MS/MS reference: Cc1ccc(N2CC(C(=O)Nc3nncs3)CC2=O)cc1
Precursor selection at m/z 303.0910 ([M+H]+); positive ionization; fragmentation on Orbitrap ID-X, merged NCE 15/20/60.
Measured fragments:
303.0914: 190,
225.0103: 45,
202.0863: 69,
184.0175: 336,
174.0912: 32,
156.0222: 73,
120.0804: 1000,
118.0647: 26,
102.0116: 151,
93.0695: 35,
91.0538: 53,
62.0182: 25,
55.0176: 27
